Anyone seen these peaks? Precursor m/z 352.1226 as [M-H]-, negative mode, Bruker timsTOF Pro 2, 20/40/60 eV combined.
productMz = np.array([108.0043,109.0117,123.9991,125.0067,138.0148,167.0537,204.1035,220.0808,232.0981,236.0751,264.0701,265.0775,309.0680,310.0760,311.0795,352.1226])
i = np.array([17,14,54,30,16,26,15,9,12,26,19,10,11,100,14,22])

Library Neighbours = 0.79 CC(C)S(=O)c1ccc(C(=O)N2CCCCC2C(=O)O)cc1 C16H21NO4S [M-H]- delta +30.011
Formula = C17H23NO5S
Fragments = 310.0760 C14H16NO5S-; 236.0751 C12H14NO2S-; 167.0537 C9H11OS-; 125.0067 C6H5OS-; 123.9991 C6H4OS-
Groups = carboxylic acid, amide, benzene ring
Smiles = CC(C)S(=O)c1ccc(C(=O)N(CC(=O)O)C2CCOCC2)cc1
Name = 2-[N-(oxan-4-yl)-1-[4-(propane-2-sulfinyl)phenyl]formamido]acetic acid
